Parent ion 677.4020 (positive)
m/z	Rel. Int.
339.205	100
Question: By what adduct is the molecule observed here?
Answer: [2M+H]+
Question: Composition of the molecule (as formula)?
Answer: C17H22N8
Question: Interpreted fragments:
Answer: 339.205 C17H23N8+
Question: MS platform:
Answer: Bruker timsTOF Pro 2
Question: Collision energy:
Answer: 40 eV
Question: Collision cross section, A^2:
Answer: 241.2
